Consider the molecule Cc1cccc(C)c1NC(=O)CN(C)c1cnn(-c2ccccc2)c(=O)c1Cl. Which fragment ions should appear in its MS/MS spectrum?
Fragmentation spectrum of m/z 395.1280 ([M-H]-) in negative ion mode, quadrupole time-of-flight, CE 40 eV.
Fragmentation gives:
moz = { 120.0819, 169.0782, 171.0933, 173.1082, 184.0642, 191.1197, 199.0883, 213.1029, 222.1039, 259.0164 };
height = { 13, 4, 3, 8, 19, 100, 52, 4, 12, 6 };
Ion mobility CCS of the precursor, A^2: 198.6
